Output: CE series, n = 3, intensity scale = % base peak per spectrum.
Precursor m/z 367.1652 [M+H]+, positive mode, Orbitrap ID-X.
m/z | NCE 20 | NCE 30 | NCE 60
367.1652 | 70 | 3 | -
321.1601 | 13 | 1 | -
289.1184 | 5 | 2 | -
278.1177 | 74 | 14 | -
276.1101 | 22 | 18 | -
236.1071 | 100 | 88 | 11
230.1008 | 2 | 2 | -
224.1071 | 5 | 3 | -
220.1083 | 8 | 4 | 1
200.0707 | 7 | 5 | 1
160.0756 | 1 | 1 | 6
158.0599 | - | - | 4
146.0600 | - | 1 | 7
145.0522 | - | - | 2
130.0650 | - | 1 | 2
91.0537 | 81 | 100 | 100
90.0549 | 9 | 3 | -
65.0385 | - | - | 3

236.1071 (C16H14NO+) dominates at low energy and 91.0537 (C7H7+) at high energy.
{"fragments": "321.1601 C20H21N2O2+, 278.1177 C18H16NO2+, 276.1101 C14H16N2O4+, 236.1071 C16H14NO+, 91.0537 C7H7+", "formula": "C21H22N2O4", "class": "Amino acids, peptides, and analogues", "smiles": "CC(NC(=O)CCn1ccc2ccc(OCc3ccccc3)cc21)C(=O)O"}
